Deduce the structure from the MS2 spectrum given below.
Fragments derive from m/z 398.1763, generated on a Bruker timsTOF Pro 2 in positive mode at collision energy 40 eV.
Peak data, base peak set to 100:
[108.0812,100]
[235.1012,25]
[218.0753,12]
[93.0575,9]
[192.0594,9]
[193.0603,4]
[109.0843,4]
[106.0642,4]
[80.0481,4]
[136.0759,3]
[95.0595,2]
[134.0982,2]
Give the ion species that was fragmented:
[M+H]+
Anyone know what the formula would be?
C19H23N7OS
Annotated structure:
Cc1cc2c(N3CCN(C(=O)C4CCc5nnn(C)c5C4)CC3)ncnc2s1
